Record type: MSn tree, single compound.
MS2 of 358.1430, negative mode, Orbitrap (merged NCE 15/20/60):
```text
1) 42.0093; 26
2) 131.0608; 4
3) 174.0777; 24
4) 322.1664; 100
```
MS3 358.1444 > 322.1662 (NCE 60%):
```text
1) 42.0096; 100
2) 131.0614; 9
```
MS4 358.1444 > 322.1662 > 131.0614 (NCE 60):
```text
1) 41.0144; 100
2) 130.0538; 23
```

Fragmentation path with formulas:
C18H21ClN5O- -(ClH)-> C18H20N5O-
How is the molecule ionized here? [M+Cl]-. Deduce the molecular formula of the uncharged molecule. C18H21N5O. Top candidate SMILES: Cc1ccc(-n2nnnc2NCC(O)c2cc(C)cc(C)c2)cc1.
